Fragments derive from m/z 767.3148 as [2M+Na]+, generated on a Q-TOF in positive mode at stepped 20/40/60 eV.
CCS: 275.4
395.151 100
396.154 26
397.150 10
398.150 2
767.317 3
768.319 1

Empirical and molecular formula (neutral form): C19H24N4O2S.
